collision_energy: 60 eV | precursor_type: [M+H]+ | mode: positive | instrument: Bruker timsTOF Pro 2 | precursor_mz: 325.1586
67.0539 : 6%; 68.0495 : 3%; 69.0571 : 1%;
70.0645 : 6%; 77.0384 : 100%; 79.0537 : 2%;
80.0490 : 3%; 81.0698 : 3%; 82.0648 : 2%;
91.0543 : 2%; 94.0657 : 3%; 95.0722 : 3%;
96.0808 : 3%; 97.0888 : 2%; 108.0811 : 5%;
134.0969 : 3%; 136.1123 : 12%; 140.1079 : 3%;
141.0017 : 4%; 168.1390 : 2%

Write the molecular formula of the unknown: C16H24N2O3S. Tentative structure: c1ccccc1S(=O)(=O)NC1CCCC1N1CCC(OC)C1.
